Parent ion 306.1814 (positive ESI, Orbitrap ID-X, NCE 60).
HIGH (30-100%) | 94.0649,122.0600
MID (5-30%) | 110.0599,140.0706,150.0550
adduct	[M+H]+
precursor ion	C16H24N3O3+
fragments	150.0550 C8H8NO2+, 140.0706 C7H10NO2+, 122.0600 C7H8NO+, 110.0599 C6H8NO+, 94.0649 C6H8N+
formula	C16H23N3O3
groups	amide, lactam, pyridine, piperazine
smiles	Cc1ccn(CC(=O)N2CCNC(=O)C2CC(C)C)c(=O)c1
